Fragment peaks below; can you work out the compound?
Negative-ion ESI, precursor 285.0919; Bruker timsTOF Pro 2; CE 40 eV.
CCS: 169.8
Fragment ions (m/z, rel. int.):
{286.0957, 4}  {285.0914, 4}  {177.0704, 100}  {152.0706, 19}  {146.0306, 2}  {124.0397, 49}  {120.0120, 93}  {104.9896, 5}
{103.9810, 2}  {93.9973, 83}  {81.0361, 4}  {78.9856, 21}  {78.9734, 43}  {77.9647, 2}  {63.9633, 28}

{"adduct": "[M-H]-", "neutral_mass": "286.0987", "formula": "C12H18N2O4S", "groups": "amide, sulfonamide, piperidine, furan", "smiles": "Cc1occc1C(=O)N1CCC(NS(C)(=O)=O)CC1"}
